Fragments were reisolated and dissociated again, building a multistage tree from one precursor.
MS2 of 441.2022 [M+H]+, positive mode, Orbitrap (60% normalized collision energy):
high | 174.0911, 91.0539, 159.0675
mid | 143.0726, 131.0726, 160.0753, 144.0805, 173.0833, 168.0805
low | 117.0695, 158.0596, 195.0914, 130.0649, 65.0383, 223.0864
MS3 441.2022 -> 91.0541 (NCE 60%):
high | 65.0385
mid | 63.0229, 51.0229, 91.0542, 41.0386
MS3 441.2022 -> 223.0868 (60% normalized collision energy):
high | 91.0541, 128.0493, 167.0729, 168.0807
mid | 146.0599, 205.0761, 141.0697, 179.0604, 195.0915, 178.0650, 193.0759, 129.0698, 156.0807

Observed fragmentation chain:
C25H25N6O2+ -(C18H18N6O2)-> C7H7+
Which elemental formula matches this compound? C25H24N6O2. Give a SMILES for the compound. c1cccc(Cn2nnc(C(=O)NCCc3c[nH]c4ccc(OC)cc34)c2-n2cccc2)c1.
